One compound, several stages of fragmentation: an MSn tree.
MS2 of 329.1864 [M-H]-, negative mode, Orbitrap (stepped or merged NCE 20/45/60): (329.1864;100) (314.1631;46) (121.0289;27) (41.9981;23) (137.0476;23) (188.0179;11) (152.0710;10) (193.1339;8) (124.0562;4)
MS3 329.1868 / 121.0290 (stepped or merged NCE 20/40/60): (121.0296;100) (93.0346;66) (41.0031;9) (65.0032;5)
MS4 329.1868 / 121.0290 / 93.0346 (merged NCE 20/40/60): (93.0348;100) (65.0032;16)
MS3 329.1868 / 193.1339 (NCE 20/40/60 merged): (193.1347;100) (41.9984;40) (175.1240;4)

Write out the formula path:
C19H25N2O3-, minus C12H20N2O gives C7H5O2-, minus CO gives C6H5O-
C19H25N2O3-, minus C8H8O2 gives C11H17N2O-
1. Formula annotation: C19H26N2O3
2. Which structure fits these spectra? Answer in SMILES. C12CC3CC(C1)CC(NC(=O)NCc1ccc(OC)c(O)c1)(C2)C3
